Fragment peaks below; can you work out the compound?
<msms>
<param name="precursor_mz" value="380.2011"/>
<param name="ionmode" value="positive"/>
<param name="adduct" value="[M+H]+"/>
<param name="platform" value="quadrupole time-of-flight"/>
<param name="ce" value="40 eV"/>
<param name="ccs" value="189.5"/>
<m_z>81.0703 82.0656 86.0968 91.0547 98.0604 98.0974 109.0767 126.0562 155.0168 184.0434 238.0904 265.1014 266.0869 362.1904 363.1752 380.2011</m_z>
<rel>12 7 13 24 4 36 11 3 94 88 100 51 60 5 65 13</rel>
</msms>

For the [M+H]+ case the neutral comes to 380.2011 - 1.0073 = 379.1938 Da.
Formula: C19H29N3O3S, +2.3 ppm, RDBE 7 (one of 53 candidates at 10 ppm).
Explained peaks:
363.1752 C19H27N2O3S+, loss of ammonia (H3N)
266.0869 C13H16NO3S+, loss of C6H14N2
265.1014 C13H17N2O2S+, loss of C6H13NO
238.0904 C12H16NO2S+, loss of C7H14N2O
184.0434 C8H10NO2S+, loss of C11H20N2O
155.0168 C7H7O2S+, loss of C12H23N3O
98.0974 C6H12N+, loss of C13H18N2O3S
91.0547 C7H7+, loss of C12H23N3O3S
86.0968 C5H12N+, loss of C14H18N2O3S
Structural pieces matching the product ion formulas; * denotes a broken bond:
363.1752 *CCC(NC(=O)C1CCN(S(=O)(=O)c2ccc(C)cc2)CC1)C(*)(C)C
266.0869 *C(=O)C1CCN(S(=O)(=O)c2ccc(C)cc2)CC1
238.0904 *C1CCN(S(=O)(=O)c2ccc(C)cc2)CC1
155.0168 *S(=O)(=O)c1ccc(C)cc1
Candidate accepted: O=S(=O)(c1ccc(C)cc1)N1CCC(C(=O)NC2CCNC2(C)C)CC1, C19H29N3O3S.
